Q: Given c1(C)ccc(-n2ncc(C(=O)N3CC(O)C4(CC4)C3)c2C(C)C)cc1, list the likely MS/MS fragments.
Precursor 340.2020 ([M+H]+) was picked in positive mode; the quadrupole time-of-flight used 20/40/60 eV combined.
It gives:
- >30%: 340.203; 227.118
- 5-30%: 211.087; 322.191; 118.066; 160.113; 91.055; 183.092
- <5%: 197.072; 199.123; 157.084; 130.066; 158.097
